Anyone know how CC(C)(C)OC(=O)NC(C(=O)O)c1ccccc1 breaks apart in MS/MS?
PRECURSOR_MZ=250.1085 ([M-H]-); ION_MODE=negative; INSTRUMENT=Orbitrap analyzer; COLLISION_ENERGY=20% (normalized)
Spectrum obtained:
[206.1170, 21] / [176.0339, 8] / [150.0549, 20] / [149.0469, 5] / [148.0393, 3] / [132.0444, 100] / [118.0289, 11] / [104.0497, 71] / [102.0340, 21] / [90.0341, 6] / [73.0651, 44] / [57.9928, 10] / [57.0339, 5] / [41.9979, 32]
